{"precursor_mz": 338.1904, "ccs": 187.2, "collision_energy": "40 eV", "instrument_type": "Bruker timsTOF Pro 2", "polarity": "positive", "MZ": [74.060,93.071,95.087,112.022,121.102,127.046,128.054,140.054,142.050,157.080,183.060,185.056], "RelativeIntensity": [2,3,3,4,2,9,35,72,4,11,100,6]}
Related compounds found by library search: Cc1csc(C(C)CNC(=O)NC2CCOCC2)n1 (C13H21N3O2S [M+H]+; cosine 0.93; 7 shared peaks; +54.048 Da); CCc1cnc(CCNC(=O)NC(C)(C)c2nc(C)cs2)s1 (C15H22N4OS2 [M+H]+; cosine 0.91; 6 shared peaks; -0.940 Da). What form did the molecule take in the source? [M+H]+. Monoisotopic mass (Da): 337.1824. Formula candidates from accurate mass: C17H24F5N (+0.7 ppm), C17H27N3O2S (+2.2 ppm), C16H32ClNO2S (-3.3 ppm), C12H28ClN7S (+4.7 ppm); 30 CHNOPSFCl formulas within 10 ppm. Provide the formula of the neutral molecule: C17H27N3O2S. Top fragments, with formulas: 183.060 C8H11N2OS+; 157.080 C7H13N2S+; 140.054 C7H10NS+; 128.054 C6H10NS+; 127.046 C6H9NS+; 112.022 C5H6NS+; 95.087 C7H11+; 93.071 C7H9+. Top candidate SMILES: Cc1csc(C(C)CNC(=O)NC2CCOC3(CCCC3)C2)n1.
